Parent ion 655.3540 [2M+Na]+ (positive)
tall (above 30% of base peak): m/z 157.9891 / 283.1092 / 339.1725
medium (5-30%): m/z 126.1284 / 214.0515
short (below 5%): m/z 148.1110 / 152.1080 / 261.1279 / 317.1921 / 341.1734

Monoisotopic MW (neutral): 316.1821. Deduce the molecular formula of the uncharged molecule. C15H28N2O3S. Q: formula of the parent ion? C30H56N4NaO6S2+. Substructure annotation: sulfone; urea; pyrrolidine. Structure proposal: CC(C)(C)S(=O)(=O)CCNC(=O)N1CCC2CCCCC21. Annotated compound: N-[2-(2-methylpropane-2-sulfonyl)ethyl]-octahydro-1H-indole-1-carboxamide. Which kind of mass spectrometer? Bruker timsTOF Pro 2. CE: 60 eV. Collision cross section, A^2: 249.7.
